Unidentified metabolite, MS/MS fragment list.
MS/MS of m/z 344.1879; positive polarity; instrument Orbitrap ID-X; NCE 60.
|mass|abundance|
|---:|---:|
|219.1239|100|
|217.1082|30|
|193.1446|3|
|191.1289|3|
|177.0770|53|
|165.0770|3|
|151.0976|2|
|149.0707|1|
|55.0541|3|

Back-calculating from [M+H]+, 344.1879 - 1.0073 yields a neutral mass of 343.1806 Da.
18 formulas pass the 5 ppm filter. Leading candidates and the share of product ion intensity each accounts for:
C18H22FN5O -0.6 ppm, 100%
C18H30FNS2 +0.7 ppm, 67%
C15H23F2N5O2 -4.0 ppm, 85%
C13H25N7O2S +4.6 ppm, 85%
Going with C18H22FN5O here - most fragments fit it, -0.6 ppm off, RDBE 10.
Peak-by-peak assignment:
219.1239 C11H15N4O+, loss of C7H8FN
217.1082 C11H13N4O+, loss of C7H10FN
193.1446 C10H17N4+, loss of C8H6FNO
177.0770 C8H9N4O+, loss of C10H14FN
165.0770 C7H9N4O+, loss of C11H14FN
55.0541 C4H7+, loss of C14H16FN5O
Structure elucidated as n1c(N2CCCC2)nc(C)c(NC(=O)Nc2ccc(C)c(F)c2)c1C; its formula is C18H22FN5O.
